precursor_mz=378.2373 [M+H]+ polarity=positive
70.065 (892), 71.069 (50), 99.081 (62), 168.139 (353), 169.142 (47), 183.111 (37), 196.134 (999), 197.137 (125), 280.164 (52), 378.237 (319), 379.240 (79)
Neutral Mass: 377.2290
Formula: C18H30F3N3O2
Diagnostic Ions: 70.065 = pyrrolinium (proline/pyrrolidine immonium)
Groups: amide; tertiary amine; pyrrolidine; trifluoromethyl
Smiles: CC(C)(C)CC(=O)N1CCCC1C(=O)N1CCCN(CC(F)(F)F)CC1
Name: 3,3-dimethyl-1-{2-[4-(2,2,2-trifluoroethyl)-1,4-diazepane-1-carbonyl]pyrrolidin-1-yl}butan-1-one
Instrument: Bruker timsTOF Pro 2
Collision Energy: stepped 20/40/60 eV
Ccs: 180.4
